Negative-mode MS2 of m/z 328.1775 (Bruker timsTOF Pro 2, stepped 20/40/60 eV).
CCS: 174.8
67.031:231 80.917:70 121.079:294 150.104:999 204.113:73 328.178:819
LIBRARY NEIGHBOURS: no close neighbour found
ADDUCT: [M-H]-
NEUTRAL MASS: 329.1852
CANDIDATE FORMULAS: C14H27ClF3N3 (+0.7 ppm), C17H23N5O2 (-1.2 ppm), C9H28ClN9S (-8.9 ppm), C12H29ClFN5S (+9.6 ppm); 25 CHNOPSFCl formulas within 10 ppm
FORMULA: C17H23N5O2
FRAGMENTS: 150.104 C8H12N3-, 121.079 C7H9N2-, 67.031 C3H3N2-
GROUPS: amide; piperidine; imidazole
SMILES: O=C(C1OCCC1Cn1ccnc1)N1CCC(c2ncc[nH]2)CC1
